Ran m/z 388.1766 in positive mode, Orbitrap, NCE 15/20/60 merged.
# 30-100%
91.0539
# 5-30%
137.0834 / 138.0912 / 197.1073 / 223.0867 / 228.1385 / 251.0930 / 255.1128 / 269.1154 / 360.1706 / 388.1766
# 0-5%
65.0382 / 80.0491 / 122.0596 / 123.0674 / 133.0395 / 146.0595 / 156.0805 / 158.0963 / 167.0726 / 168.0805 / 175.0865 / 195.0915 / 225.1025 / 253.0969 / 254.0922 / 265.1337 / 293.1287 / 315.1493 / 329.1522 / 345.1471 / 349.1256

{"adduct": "[M+H]+", "candidate_formulas": "C22H21N5O2 (-0.5 ppm), C22H29NOS2 (+0.7 ppm), C17H22ClN9 (+1.7 ppm), C11H26FN7O5S (-1.8 ppm), C11H23F6N5O3 (-3.1 ppm); 40 CHNOPSFCl formulas within 5 ppm", "formula": "C22H21N5O2", "fragments": "251.0930 C14H11N4O+; 137.0834 C8H11NO+; 91.0539 C7H7+", "name": "1-benzyl-N-(2-methoxy-5-methylphenyl)-5-(1H-pyrrol-1-yl)-1H-1,2,3-triazole-4-carboxamide", "smiles": "COc1ccc(C)cc1NC(=O)c1nnn(Cc2ccccc2)c1-n1cccc1"}
